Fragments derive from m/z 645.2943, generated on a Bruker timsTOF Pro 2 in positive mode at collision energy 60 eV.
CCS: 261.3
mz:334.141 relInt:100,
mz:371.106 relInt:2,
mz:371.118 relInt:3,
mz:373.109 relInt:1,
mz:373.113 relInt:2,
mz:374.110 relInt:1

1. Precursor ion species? [2M+Na]+
2. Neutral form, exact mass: 311.1521
3. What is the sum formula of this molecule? C19H21NO3
4. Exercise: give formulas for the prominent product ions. 334.141 C19H21NNaO3+
